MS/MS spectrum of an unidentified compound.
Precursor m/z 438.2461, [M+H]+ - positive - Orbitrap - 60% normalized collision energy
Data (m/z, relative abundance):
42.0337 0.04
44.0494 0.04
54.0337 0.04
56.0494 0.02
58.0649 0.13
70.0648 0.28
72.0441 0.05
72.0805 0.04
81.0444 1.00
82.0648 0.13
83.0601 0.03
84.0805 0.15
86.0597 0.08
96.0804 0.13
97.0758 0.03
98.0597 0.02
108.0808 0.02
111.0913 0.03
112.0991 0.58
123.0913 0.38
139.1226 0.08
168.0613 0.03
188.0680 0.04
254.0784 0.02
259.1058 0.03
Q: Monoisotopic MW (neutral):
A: 437.2402
Q: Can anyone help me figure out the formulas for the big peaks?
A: 123.0913 C7H11N2+; 112.0991 C6H12N2+; 84.0805 C5H10N+; 81.0444 C4H5N2+; 70.0648 C4H8N+
Q: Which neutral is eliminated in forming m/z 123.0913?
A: C15H20F3N3O
Q: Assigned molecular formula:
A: C22H30F3N5O
Q: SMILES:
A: CC(C(=O)Nc1ccccc1C(F)(F)F)N1CCCN(Cc2nccn2C(C)C)CC1
